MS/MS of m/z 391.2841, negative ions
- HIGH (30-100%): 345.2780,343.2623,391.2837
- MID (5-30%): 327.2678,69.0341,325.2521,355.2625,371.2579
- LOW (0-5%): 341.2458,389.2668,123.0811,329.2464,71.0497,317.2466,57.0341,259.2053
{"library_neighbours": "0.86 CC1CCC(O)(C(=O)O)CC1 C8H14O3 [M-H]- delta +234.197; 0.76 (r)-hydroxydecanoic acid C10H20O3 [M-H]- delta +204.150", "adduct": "[M-H]-", "formula": "C24H40O4", "precursor_ion": "C24H39O4-", "fragments": "345.2780 C23H37O2-; 343.2623 C23H35O2-; 327.2678 C23H35O-; 325.2521 C23H33O-; 69.0341 C4H5O-", "class": "Steroids and steroid derivatives / Bile acids, alcohols and derivatives", "np_class": "Terpenoids > Steroids", "smiles": "CC(CCC(=O)O)C1CCC2C3CCC4CC(O)CCC4(C)C3CC(O)C12C", "name": "Deoxycholic acid", "main_genus": "Homo", "instrument": "Orbitrap ID-X", "collision_energy": "60% (normalized)"}
